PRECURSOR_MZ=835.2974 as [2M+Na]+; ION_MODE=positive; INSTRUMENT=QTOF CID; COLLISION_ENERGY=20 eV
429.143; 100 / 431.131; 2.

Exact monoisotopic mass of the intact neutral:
406.1529
Predicted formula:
C23H22N2O5
Interpreted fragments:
429.143 C23H22N2NaO5+
